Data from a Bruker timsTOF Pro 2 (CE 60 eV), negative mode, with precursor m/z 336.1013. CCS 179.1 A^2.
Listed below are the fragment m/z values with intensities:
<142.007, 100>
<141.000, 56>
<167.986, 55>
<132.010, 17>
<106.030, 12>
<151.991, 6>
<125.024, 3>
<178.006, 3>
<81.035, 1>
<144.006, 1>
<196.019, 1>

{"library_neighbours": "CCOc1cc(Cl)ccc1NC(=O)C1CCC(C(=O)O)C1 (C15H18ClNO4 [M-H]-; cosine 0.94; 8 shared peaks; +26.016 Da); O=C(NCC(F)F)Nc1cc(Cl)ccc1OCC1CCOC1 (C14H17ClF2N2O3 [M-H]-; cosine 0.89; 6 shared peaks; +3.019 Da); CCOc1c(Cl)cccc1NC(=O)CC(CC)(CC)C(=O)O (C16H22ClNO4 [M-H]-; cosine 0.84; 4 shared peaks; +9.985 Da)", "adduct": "[M-H]-", "candidate_formulas": "C17H20ClNO4 (+1.5 ppm), C10H17ClFN7O3 (+6.0 ppm), C9H21ClFN3O7 (+10.0 ppm); 69 CHNOPSFCl formulas within 10 ppm", "formula": "C17H20ClNO4", "fragments": "167.986 C7H3ClNO2-, 151.991 C7H3ClNO-, 142.007 C6H5ClNO-, 132.010 C7H2NO2-, 106.030 C6H4NO-", "groups": "carboxylic acid, amide, benzene ring, aryl chloride", "smiles": "O=C(O)C1CC(C(=O)Nc2cc(Cl)ccc2OC2CCCC2)C1"}
